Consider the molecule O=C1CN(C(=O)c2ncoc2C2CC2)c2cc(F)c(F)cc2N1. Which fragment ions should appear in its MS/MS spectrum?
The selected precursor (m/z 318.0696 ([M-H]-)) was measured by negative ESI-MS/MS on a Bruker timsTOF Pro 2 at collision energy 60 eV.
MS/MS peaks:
<moz>113.0147 133.0199 138.0158 153.0271 168.0136 169.0210 181.0213 193.0204</moz>
<height>0.16 0.13 0.06 1.00 0.07 0.03 0.28 0.02</height>
Collision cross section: 174.9
